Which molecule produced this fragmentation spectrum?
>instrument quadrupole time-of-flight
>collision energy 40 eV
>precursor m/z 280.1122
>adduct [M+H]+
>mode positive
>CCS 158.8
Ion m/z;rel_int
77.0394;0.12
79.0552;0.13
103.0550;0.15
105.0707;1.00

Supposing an [M+H]+ ion, M works out to 280.1122 - 1.0073 = 279.1049 Da.
Formula: C13H17N3O2S, +2.8 ppm, RDBE 7 (one of 24 candidates at 10 ppm).
Interpreting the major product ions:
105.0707 C8H9+, loss of C5H9N3O2S
103.0550 C8H7+, loss of C5H11N3O2S
79.0552 C6H7+, loss of C7H11N3O2S
77.0394 C6H5+, loss of C7H13N3O2S; phenyl
Match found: C13H17N3O2S / O=c1[nH]nc(SCCCO)n1CCc1ccccc1
